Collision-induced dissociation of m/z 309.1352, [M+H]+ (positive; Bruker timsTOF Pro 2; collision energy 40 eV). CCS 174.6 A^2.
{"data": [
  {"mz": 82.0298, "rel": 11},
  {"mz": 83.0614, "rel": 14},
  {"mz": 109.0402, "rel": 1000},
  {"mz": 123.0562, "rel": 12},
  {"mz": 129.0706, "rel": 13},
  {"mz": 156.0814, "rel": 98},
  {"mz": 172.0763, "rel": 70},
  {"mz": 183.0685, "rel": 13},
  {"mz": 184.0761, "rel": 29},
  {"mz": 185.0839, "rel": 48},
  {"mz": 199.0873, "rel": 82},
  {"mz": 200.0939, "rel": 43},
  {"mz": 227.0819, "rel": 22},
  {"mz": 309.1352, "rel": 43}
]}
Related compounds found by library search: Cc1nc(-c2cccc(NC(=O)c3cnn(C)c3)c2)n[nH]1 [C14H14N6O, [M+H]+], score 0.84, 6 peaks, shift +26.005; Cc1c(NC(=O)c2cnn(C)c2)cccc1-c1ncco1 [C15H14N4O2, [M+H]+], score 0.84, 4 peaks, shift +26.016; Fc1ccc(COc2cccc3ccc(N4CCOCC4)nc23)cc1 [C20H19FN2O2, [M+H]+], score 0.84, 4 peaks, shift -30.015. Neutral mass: 308.1273. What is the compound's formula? C17H16N4O2. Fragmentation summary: 199.0873 C12H11N2O+; 185.0839 C10H9N4+; 172.0763 C11H10NO+; 156.0814 C11H10N+; 109.0402 C5H5N2O+. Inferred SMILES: Cn1cc(C(=O)NCc2ccnc(Oc3ccccc3)c2)cn1.
